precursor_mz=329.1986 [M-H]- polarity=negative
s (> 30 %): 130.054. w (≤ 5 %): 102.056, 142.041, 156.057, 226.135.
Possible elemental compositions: C9H28FN8O2P (+0.6 ppm), C18H26N4O2 (+0.9 ppm), C17H30O6 (+5.0 ppm); 20 CHNOPSFCl formulas within 10 ppm. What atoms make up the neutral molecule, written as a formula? C18H26N4O2. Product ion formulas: 130.054 C8H6N2-. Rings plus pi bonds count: 8. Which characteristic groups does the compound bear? tertiary amine; carbamate; benzene ring; piperidine; pyrazole. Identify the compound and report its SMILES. C1CCN(Cc2ccc3cn[nH]c3c2)C(COC(=O)NCCC)C1. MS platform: Bruker timsTOF Pro 2. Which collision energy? 60 eV. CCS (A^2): 179.4.
